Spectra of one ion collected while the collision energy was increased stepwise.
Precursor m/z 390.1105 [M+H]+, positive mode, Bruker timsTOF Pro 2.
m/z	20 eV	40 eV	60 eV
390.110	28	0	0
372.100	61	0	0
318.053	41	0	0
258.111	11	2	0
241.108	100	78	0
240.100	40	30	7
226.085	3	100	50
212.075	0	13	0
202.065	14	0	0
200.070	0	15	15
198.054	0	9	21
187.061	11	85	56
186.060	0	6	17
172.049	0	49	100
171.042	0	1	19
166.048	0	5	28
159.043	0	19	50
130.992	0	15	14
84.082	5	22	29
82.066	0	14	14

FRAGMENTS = 372.100 C16H17F3N3O2S+, 318.053 C12H11F3N3O2S+, 258.111 C13H15F3NO+, 240.100 C13H13F3N+, 226.085 C12H11F3N+, 171.042 C9H6F3+, 159.043 C8H6F3+, 84.082 C5H10N+
FORMULA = C16H18F3N3O3S
SMILES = CC1(C)CN(S(=O)(=O)c2c[nH]cn2)CC(c2cccc(C(F)(F)F)c2)O1
